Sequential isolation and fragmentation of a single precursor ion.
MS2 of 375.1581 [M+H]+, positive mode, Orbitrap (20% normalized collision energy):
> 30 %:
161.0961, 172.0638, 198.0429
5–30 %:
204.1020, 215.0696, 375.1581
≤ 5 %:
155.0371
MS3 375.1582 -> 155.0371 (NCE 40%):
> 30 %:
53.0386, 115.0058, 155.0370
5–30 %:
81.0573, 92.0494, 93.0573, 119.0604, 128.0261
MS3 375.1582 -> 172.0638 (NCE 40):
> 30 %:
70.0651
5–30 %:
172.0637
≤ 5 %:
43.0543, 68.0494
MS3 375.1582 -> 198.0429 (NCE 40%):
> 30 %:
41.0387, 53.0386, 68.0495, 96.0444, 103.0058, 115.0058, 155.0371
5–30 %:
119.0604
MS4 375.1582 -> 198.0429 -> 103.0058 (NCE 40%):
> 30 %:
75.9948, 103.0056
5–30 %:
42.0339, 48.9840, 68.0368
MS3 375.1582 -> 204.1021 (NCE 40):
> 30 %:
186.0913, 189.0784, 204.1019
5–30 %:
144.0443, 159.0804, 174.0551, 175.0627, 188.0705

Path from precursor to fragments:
C19H24ClN4O2+ -(C12H16N2O2)-> C7H8ClN2+
C19H24ClN4O2+ -(C12H13NO2)-> C7H11ClN3+
C19H24ClN4O2+ -(C11H15NO)-> C8H9ClN3O+ -(C5H5NO)-> C3H4ClN2+
C19H24ClN4O2+ -(C7H10ClN3)-> C12H14NO2+
{"formula": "C19H23ClN4O2", "smiles": "COc1ccccc1C1(CNC(=O)N2CCC(n3cc(Cl)cn3)C2)CC1"}
